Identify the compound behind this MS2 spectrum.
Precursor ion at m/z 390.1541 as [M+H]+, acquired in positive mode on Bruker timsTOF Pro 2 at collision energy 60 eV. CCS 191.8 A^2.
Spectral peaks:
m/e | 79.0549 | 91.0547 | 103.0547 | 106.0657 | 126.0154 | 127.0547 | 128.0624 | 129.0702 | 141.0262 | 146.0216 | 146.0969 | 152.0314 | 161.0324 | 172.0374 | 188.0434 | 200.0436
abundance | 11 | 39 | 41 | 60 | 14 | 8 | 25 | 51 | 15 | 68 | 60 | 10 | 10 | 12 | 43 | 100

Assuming [M+H]+, subtracting the adduct gives 390.1541 - 1.0073 = 389.1468 Da for the neutral.
Even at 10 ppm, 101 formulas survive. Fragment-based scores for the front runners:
C14H24N5O6P +1.0 ppm, 100%
C19H18F3N5O +1.2 ppm, 100%
C17H23N7S2 +3.1 ppm, 100%
Both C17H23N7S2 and C19H18F3N5O rationalize the MS/MS pattern to the same extent, and the correct formula is C19H18F3N5O (+1.2 ppm, RDBE 12).
So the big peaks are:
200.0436 C8H5F3N3+, loss of C11H14N2O
188.0434 C7H5F3N3+, loss of C12H14N2O
146.0969 C10H12N+, loss of C9H7F3N4O
106.0657 C7H8N+, loss of C12H11F3N4O
103.0547 C8H7+, loss of C11H12F3N5O
Verdict: O=C(NC1CC1)C(NCc1nnc2ccc(C(F)(F)F)cn12)c1ccccc1 (formula C19H18F3N5O).
